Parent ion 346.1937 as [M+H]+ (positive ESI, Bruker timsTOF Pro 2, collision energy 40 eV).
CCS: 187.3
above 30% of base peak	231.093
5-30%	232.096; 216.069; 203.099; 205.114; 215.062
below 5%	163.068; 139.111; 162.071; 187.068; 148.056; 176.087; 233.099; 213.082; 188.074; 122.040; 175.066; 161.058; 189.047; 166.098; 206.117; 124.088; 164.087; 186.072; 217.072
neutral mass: 345.1853
candidate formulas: C19H27N3OS (-3.1 ppm), C19H24FN3O2 (+3.4 ppm), C14H25ClFN7 (+5.9 ppm), C14H27N5O3S (+8.6 ppm), C13H29F2N3O3S (-9.7 ppm); 38 CHNOPSFCl formulas within 10 ppm
formula: C19H24FN3O2
smiles: CC(C)c1c(C(=O)NCC2CCCOC2)cnn1-c1ccc(F)cc1
